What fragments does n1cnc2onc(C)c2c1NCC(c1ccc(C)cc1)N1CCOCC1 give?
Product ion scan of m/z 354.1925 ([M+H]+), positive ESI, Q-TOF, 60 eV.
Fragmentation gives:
# +++, >30%
91.0554 [C7H7+] / 105.0707 [C8H9+] / 107.0251 / 115.0552 [C9H7+] / 117.0707 [C9H9+] / 118.0779 [C9H10+] / 129.0708 [C10H9+] / 142.0657 [C10H8N+] / 156.0816 [C11H10N+] / 182.0836
# ++, 5-30%
132.0814 [C9H10N+] / 181.0768
Ion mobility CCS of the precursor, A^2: 187.0
